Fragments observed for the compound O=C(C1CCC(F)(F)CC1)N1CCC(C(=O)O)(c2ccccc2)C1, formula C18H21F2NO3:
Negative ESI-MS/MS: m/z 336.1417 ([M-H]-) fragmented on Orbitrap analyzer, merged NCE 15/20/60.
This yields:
292.152:100[C17H20F2NO-] 272.145:82[C17H19FNO-] 252.139:5[C17H18NO-] 142.067:2[C7H9FNO-] 41.998:17[CNO-]
